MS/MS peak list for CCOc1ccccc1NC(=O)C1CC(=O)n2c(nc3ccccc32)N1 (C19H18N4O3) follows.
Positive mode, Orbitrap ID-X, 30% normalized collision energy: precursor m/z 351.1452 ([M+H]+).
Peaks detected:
134.0712,100 [C7H8N3+]
172.0395,8 [C10H6NO2+]
186.0663,18 [C10H8N3O+]
190.0500,30 [C10H8NO3+]
200.0707,4 [C12H10NO2+]
214.0614,4 [C11H8N3O2+]
218.0814,25 [C12H12NO3+]
351.1451,19 [C19H19N4O3+]
